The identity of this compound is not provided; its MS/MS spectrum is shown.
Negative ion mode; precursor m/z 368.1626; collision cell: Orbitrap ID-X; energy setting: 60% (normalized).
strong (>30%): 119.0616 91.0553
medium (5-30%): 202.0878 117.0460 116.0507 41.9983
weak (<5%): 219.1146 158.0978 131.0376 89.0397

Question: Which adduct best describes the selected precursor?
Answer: [M+HCOO]-
Question: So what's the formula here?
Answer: C19H21N3O2
Question: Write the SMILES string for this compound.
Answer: CC(C)C(NC(=O)c1ccccc1)C(=O)NN=Cc1ccccc1
